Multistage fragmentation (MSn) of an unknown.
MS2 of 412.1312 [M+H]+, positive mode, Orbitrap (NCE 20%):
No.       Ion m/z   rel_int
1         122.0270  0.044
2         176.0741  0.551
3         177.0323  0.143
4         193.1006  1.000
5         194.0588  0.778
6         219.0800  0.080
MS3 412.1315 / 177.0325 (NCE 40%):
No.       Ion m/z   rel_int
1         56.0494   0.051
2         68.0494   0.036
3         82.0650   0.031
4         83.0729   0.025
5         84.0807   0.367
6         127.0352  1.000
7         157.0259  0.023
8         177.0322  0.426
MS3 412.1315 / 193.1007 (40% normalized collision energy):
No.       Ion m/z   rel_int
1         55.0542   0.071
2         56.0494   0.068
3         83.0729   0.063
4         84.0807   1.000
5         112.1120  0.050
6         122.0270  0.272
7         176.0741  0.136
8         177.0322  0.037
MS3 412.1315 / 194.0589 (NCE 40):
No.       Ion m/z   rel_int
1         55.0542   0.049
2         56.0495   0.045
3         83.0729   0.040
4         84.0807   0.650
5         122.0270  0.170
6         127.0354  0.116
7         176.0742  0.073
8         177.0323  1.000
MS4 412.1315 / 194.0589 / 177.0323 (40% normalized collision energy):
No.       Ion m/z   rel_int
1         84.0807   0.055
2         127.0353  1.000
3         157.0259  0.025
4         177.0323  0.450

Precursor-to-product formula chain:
C16H22F4N3O3S+, minus C9H5F4NO gives C7H17N2O2S+
C16H22F4N3O3S+, minus C8H14N2O3S gives C8H8F4N+, minus H3N gives C8H5F4+
Formula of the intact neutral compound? C16H21F4N3O3S
Deduced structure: CCS(=O)(=O)N1CCC(NC(=O)NCc2ccc(F)cc2C(F)(F)F)CC1
